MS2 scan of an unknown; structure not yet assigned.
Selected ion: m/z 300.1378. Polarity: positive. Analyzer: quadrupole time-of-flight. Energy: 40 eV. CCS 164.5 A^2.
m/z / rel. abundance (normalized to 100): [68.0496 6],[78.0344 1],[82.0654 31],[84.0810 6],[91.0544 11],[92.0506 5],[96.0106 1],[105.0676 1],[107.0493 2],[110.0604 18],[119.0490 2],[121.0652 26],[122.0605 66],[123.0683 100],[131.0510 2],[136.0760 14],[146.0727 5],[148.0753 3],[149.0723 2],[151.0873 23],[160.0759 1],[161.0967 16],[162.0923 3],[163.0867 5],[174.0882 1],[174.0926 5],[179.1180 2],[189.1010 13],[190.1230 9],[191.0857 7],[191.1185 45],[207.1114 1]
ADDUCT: [M+H]+
FORMULA: C13H21N3O3S
SMILES: CCNS(=O)(=O)C1CCN(Cc2cc(OC)ccn2)C1
